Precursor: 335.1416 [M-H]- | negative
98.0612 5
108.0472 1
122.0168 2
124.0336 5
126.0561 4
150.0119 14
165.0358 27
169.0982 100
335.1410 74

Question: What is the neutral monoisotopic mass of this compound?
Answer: 336.1485
Question: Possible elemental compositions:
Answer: C17H21FN2O4 (+1.0 ppm), C12H24F4N2O2S (-1.7 ppm), C13H17FN8O2 (+9.0 ppm); 51 CHNOPSFCl formulas within 10 ppm
Question: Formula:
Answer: C17H21FN2O4
Question: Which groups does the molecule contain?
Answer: amide; methoxy; benzene ring; pyrrolidine; aryl fluoride
Question: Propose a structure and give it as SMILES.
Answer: COc1ccc(CC(=O)N2CC3COCCC3(C(N)=O)C2)cc1F
Question: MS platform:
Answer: Bruker timsTOF Pro 2
Question: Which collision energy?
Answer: 20/40/60 eV combined
Question: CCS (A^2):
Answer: 183.0
